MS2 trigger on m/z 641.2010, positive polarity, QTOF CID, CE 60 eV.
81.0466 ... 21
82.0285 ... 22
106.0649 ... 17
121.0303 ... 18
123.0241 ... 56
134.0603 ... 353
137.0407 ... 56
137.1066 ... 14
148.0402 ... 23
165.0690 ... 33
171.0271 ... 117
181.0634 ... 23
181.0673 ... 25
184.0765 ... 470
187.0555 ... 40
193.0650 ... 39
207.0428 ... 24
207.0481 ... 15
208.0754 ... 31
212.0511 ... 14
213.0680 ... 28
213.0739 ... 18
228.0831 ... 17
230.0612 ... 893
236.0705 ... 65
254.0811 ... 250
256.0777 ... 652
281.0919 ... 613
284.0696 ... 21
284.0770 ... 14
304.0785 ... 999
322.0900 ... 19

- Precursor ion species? [2M+H]+
- Which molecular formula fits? C16H14F2N2O3
- What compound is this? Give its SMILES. NC(=O)c1cccc(CNC(=O)c2cccc(OC(F)F)c2)c1
